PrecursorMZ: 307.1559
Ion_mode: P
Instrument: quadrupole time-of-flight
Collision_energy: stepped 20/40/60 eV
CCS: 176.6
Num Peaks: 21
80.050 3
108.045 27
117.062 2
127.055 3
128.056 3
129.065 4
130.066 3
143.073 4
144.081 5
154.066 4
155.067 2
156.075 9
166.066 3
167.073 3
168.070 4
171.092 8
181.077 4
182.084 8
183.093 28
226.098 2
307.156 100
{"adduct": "[M+H]+", "formula": "C18H18N4O", "fragments": "183.093 C12H11N2+; 171.092 C11H11N2+; 108.045 C6H6NO+", "rdbe": "12", "name": "1-methyl-2-{1-phenyl-1H,4H,5H,6H,7H-pyrazolo[4,3-c]pyridine-5-carbonyl}-1H-pyrrole", "smiles": "Cn1cccc1C(=O)N1CCc2c(cnn2-c2ccccc2)C1"}
